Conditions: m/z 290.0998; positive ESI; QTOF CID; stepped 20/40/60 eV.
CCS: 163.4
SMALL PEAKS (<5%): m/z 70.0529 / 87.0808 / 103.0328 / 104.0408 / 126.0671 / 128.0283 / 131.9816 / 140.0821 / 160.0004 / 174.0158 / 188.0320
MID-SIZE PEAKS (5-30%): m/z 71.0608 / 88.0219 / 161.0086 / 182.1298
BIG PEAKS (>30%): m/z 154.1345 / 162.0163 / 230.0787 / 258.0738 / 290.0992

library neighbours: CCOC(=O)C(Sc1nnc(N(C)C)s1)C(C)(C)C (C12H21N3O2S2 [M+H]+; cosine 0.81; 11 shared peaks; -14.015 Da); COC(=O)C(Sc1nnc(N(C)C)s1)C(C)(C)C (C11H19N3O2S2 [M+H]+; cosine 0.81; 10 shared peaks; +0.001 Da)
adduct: [M+H]+
formula: C11H19N3O2S2
neutral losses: CH4O (methanol) to 258.0738
smiles: CN(C)c1nnc(SC(CC(C)C)C(=O)OC)s1
